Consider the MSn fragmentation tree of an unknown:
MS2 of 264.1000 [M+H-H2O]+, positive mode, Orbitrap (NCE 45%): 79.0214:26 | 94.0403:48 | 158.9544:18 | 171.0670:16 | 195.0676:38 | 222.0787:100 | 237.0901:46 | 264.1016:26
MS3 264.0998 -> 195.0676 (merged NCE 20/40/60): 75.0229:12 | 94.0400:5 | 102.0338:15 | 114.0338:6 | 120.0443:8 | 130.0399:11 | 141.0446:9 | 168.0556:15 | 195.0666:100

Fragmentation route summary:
C13H10N7+ -(C2H3N3)-> C11H7N4+
FORMULA	C13H11N7O
SMILES	Nc1nccnc1C(=O)Nc1ccccc1-c1ncn[nH]1
